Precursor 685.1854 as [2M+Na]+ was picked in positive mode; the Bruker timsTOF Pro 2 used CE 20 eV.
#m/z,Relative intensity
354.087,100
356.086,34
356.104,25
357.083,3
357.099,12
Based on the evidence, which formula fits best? C18H18ClNO3.
